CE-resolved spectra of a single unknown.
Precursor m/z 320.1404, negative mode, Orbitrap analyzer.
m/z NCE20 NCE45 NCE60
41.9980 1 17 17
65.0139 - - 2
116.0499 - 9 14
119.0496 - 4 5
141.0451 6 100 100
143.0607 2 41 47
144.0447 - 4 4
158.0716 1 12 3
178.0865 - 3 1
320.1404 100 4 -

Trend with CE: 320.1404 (C19H18N3O2-) dominant early, 141.0451 (C9H5N2-) dominant late.
1. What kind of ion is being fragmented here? [M-H]-
2. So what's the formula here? C19H19N3O2
3. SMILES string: COc1ccc(CCC(=O)NN=Cc2c[nH]c3ccccc23)cc1
